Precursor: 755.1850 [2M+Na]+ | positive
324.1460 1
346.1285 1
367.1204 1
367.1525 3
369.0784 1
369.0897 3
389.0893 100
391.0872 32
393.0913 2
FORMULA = C17H19ClN2O5
INSTRUMENT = Bruker timsTOF Pro 2
COLLISION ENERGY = 20 eV
CCS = 264.4
